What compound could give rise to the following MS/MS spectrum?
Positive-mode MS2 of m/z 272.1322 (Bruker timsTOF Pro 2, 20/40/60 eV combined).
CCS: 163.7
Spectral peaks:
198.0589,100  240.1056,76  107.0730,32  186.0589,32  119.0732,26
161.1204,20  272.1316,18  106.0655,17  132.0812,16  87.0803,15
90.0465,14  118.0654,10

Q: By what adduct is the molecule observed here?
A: [M+H]+
Q: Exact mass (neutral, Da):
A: 271.1242
Q: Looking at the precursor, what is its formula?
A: C13H22NO3S+
Q: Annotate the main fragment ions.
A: 240.1056 C12H18NO2S+; 198.0589 C9H12NO2S+; 186.0589 C8H12NO2S+; 161.1204 C11H15N+; 107.0730 C7H9N+
Q: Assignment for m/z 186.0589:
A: C8H12NO2S+
Q: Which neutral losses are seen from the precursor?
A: CH4O (methanol) to 240.1056
Q: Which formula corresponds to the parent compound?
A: C13H21NO3S
Q: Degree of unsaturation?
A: 4
Q: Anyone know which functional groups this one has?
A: methoxy, aniline nitrogen, benzene ring
Q: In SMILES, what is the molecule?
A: CCC(COC)Nc1ccc(C)c(S(C)(=O)=O)c1
